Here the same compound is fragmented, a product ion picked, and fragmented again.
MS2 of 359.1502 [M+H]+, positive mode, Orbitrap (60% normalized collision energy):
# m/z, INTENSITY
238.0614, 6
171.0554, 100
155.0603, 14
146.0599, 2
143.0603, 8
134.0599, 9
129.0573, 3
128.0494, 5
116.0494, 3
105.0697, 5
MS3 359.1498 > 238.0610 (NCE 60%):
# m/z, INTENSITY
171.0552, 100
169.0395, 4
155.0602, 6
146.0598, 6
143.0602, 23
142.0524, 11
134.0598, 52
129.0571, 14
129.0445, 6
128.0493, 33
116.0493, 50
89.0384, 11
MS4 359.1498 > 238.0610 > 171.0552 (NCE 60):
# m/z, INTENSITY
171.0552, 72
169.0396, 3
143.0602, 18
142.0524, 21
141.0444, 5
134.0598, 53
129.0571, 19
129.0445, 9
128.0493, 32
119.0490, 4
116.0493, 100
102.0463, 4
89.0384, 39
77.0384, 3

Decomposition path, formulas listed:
C21H19N4O2+ -(C8H11N)-> C13H8N3O2+
Determine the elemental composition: C21H18N4O2. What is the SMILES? O=C(Cc1nnc(-c2ccc3ncccc3c2)o1)NCCc1ccccc1.
